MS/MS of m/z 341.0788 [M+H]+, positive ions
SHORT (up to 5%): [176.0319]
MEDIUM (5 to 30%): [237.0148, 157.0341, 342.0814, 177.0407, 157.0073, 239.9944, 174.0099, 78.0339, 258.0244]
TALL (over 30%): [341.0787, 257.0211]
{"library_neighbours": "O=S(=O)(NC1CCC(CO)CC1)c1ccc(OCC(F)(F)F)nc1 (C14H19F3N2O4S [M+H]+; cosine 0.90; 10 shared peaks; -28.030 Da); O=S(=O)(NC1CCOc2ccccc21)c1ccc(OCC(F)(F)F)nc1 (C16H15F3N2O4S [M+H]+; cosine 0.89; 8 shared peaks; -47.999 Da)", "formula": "C12H15F3N2O4S", "precursor_ion": "C12H16F3N2O4S+", "smiles": "O=S(=O)(NC1(CO)CCC1)c1ccc(OCC(F)(F)F)nc1", "instrument": "Bruker timsTOF Pro 2", "collision_energy": "stepped 20/40/60 eV", "ccs": "173.6"}
